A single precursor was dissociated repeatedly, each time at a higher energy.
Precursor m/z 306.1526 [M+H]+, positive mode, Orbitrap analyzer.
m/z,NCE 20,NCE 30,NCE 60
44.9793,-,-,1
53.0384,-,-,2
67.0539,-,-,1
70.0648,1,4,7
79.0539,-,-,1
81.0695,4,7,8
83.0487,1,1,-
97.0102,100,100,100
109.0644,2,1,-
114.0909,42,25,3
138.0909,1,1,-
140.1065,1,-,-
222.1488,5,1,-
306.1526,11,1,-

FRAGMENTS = 114.0909 C6H12NO+; 97.0102 C5H5S+
FORMULA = C17H23NO2S
SMILES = O=C(C1CC=CCC1)N(Cc1cccs1)C1CCOCC1
